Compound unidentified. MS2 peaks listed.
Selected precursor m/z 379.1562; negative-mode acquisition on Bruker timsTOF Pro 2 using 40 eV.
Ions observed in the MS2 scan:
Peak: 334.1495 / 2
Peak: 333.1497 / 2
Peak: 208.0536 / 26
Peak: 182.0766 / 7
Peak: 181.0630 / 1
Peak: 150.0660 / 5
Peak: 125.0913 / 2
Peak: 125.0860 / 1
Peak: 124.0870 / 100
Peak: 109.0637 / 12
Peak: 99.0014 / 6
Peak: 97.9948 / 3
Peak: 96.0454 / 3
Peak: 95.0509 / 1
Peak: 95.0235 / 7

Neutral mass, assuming [M+HCOO]-: 379.1562 - 44.9982 = 334.1580 Da.
Accurate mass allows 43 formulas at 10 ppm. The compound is C15H22N6OS (+1.2 ppm, 8 rings plus double bonds).
Identify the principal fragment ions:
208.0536 C9H10N3OS-, loss of C7H13N3O2
182.0766 C8H12N3S-, loss of C8H11N3O3
150.0660 C7H8N3O-, loss of C9H15N3O2S
124.0870 C6H10N3-, loss of C10H13N3O3S
99.0014 C3H3N2S-, loss of C13H20N4O3
Taken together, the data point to CCc1nn(C)cc1NC(=O)NC1CCN(c2nccs2)CC1 (C15H22N6OS).
